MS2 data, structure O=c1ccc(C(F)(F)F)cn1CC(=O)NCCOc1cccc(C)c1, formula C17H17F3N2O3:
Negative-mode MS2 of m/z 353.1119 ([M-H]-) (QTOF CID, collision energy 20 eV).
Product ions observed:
101.0584 (2), 107.0508 (100), 176.0354 (7), 213.0747 (2), 245.0572 (14), 273.0822 (2)
CCS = 192.7
